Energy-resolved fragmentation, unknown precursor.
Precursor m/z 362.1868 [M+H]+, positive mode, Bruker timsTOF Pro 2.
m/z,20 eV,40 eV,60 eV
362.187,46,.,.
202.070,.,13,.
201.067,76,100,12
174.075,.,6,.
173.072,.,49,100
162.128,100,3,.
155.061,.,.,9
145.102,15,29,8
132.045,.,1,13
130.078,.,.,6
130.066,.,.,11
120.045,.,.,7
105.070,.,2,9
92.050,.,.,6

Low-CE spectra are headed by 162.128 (C11H16N+); high-CE spectra are headed by 173.072 (C10H9N2O+).
1. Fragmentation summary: 201.067 C11H9N2O2+; 173.072 C10H9N2O+; 162.128 C11H16N+; 145.102 C11H13+; 130.066 C9H8N+
2. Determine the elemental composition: C22H23N3O2
3. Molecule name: 2-{3-[2-(4-methylphenyl)pyrrolidin-1-yl]-3-oxopropyl}-3,4-dihydroquinazolin-4-one
4. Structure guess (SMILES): Cc1ccc(C2CCCN2C(=O)CCc2nc3ccccc3c(=O)[nH]2)cc1
